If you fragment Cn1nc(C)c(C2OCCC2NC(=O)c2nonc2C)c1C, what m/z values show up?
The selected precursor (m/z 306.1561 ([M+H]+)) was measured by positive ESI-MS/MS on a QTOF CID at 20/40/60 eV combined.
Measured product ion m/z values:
strong (>30%): 111.092 249.135 306.157
medium (5-30%): 82.029 112.040 123.092 139.051 196.072 222.124 265.130
weak (<5%): 83.025 84.045 109.040 111.019 121.040 137.072 139.088 155.045 204.113
